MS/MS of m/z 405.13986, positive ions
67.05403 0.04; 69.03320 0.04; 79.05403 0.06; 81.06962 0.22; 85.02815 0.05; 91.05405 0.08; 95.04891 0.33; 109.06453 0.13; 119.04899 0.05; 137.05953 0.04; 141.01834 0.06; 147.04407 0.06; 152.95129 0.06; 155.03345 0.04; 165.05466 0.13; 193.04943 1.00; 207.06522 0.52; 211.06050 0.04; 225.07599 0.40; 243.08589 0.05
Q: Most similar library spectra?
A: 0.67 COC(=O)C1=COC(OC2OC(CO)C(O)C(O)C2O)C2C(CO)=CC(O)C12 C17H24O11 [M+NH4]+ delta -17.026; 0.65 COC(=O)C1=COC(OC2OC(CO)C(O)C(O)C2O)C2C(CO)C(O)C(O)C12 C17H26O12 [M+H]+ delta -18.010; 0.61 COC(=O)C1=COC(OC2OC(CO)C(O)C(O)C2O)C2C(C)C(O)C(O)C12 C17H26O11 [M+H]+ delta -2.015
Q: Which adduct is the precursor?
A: [M+H]+
Q: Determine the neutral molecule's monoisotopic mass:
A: 404.1319
Q: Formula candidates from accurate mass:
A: C14H24F3N2O6P (+0.4 ppm), C17H24O11 (+1.8 ppm), C16H26Cl2N6S (+2.3 ppm), C17H23F6O2P (-3.5 ppm), C17H18F2N8S (-4.3 ppm); 83 CHNOPSFCl formulas within 5 ppm
Q: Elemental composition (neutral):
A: C17H24O11
Q: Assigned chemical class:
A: Prenol lipids / Terpene glycosides
Q: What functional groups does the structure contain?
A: ester; ketone; alcohol; methoxy; glycoside
Q: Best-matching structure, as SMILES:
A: COC(=O)C1=COC(OC2OC(CO)C(O)C(O)C2O)C2C(C)CC(=O)C12O
Q: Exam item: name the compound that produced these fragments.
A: Hastatoside
Q: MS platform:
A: Orbitrap ID-X
Q: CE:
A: stepped or merged NCE 20/30/60
